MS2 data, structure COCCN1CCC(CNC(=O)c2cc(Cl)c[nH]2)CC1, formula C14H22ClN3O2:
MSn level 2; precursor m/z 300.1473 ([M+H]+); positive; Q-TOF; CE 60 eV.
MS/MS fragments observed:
69.0698   0.07 C5H9+, 79.0541   0.10 C6H7+, 81.0696   0.11 C6H9+, 82.0652   0.18 C5H8N+, 94.0655   0.12 C6H8N+, 95.0735   0.14 C6H9N+, 96.0810   0.18 C6H10N+, 98.0969   0.70 C6H12N+, 99.9951   0.30 C4H3ClN+, 102.0921   0.09 C5H12NO+, 124.1122   0.46 C8H14N+, 127.9902   0.52 C5H3ClNO+, 156.1388   1.00 C9H18NO+, 167.1181   0.06 C9H15N2O+
